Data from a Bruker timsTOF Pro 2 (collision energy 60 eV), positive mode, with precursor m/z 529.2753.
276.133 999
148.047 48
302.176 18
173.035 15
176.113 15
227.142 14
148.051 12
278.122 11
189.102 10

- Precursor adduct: [2M+Na]+
- Elemental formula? C12H19N3O3
- Assign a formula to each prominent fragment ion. 276.133 C12H19N3NaO3+
- Groups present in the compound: ester, amide, methoxy, pyrazole
- Translate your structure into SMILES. CCC(C)(CC(=O)OC)NC(=O)c1cc(C)n[nH]1
